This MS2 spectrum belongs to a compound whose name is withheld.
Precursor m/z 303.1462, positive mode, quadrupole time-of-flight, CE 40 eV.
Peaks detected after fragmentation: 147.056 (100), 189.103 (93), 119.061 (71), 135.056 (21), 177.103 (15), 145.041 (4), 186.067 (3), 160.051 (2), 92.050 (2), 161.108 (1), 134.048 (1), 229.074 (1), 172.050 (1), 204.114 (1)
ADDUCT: [M+H]+
PRECURSOR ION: C15H19N4O3+
FRAGMENTS: 189.103 C11H13N2O+, 147.056 C8H7N2O+, 119.061 C7H7N2+
FORMULA: C15H18N4O3
RDBE: 9
SMILES: CCCn1c(=O)n(Cc2nc(COC)no2)c2ccccc21
